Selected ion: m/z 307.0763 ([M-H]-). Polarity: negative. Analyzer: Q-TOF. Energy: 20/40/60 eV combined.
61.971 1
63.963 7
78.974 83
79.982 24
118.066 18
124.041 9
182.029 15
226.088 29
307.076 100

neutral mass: 308.0831
formula: C14H16N2O4S
fragments: 226.088 C14H12NO2-, 182.029 C8H8NO2S-, 124.041 C6H6NO2-, 118.066 C8H8N-, 79.982 H2NO2S-, 78.974 HNO2S-, 63.963 O2S-
smiles: c1cc(CS(N)(=O)=O)ccc1CNC(=O)c1ccoc1C
